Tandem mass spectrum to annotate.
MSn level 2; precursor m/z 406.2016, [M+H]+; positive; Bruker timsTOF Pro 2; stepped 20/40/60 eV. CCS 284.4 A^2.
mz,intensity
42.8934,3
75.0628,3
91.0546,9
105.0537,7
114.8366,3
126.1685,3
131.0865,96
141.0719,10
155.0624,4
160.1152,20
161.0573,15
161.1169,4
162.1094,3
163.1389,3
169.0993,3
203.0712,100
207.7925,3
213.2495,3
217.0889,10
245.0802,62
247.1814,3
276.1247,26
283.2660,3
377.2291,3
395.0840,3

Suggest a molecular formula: C25H27NO4. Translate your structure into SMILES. COc1ccc2c(C)c(CCC(=O)N(C)C3CCCc4ccccc43)c(=O)oc2c1.
